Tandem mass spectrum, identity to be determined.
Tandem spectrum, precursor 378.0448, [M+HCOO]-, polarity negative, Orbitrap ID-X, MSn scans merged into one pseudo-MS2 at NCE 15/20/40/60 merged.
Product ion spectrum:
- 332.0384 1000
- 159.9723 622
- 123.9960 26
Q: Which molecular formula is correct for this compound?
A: C13H17Cl2N3OS
Q: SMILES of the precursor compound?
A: S=C(NCCN1CCOCC1)Nc1ccc(Cl)c(Cl)c1
Q: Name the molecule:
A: N-(3,4-dichlorophenyl)-N'-[2-(4-morpholinyl)ethyl]thiourea
